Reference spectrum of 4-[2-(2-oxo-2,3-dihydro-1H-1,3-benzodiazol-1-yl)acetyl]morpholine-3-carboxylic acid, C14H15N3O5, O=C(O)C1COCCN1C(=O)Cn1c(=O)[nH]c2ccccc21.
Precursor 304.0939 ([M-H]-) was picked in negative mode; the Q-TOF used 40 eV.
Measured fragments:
Big peaks (30-100%): [145.041 [C8H5N2O-]	147.057 [C8H7N2O-]]
Mid-size peaks (5-30%): [117.045 [C7H5N2-]	130.051 [C5H8NO3-]	132.033 [C7H4N2O-]]
Small peaks (0-5%): [173.036 [C9H5N2O2-]]
